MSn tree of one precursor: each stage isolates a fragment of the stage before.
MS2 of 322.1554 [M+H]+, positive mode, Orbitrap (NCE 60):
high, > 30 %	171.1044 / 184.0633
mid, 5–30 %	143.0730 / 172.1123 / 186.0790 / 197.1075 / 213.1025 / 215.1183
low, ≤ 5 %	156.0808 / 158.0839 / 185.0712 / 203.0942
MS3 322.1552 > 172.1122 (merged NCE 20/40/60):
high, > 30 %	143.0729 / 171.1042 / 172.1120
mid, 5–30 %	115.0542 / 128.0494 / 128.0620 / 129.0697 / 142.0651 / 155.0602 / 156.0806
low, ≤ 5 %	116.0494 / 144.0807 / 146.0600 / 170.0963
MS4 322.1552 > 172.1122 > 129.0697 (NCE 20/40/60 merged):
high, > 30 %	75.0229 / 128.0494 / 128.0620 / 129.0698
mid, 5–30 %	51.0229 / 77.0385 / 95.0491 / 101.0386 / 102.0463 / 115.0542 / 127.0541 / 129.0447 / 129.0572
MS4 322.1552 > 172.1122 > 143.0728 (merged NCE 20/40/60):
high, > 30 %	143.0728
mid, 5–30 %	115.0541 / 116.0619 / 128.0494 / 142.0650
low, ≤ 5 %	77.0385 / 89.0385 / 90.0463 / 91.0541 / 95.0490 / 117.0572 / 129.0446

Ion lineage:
C19H20N3O2+ -(C7H6N2O2)-> C12H14N+ -(C2H5N)-> C10H9+
C19H20N3O2+ -(C7H6N2O2)-> C12H14N+ -(C2H5)-> C10H9N+
Q: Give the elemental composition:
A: C19H19N3O2
Q: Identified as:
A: N'-[(5-methyl-2-furyl)methylene]-2-propyl-4-quinolinecarbohydrazide
Q: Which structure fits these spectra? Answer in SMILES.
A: CCCc1cc(C(=O)NN=Cc2ccc(C)o2)c2ccccc2n1
